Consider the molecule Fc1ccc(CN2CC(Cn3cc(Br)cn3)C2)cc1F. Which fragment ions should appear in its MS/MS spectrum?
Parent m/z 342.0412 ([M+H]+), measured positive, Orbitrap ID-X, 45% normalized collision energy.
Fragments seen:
55.0542 ... 20 [C4H7+]
127.0351 ... 1000 [C7H5F2+]
156.0617 ... 103 [C8H8F2N+]
201.0022 ... 71 [C7H10BrN2+]
342.0409 ... 37 [C14H15BrF2N3+]
